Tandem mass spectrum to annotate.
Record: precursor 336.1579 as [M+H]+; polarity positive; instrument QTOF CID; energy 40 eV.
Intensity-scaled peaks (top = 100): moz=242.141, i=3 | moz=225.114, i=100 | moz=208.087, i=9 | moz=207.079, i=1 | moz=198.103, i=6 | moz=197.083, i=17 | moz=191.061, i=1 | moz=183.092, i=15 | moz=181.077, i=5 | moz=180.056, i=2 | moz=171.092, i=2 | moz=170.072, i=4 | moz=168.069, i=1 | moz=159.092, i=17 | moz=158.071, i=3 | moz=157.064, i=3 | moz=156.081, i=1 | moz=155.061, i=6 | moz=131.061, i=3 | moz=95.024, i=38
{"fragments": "225.114 C13H13N4+; 197.083 C11H9N4+; 95.024 C4H3N2O+", "formula": "C17H17N7O", "rdbe": "13", "smiles": "N#Cc1c(CCCNC(=O)c2cc[nH]n2)nn(-c2ccccc2)c1N"}
